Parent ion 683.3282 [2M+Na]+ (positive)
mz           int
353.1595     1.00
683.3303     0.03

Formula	C17H22N4O3
Rdbe	9
Instrument	Bruker timsTOF Pro 2
Collision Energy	20/40/60 eV combined
Ccs	253.3
